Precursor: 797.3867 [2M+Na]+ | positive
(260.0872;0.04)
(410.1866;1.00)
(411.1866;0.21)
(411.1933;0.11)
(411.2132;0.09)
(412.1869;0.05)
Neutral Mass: 387.1980
Formula: C21H29N3O2S
Instrument: Bruker timsTOF Pro 2
Collision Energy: 60 eV
Ccs: 277.0
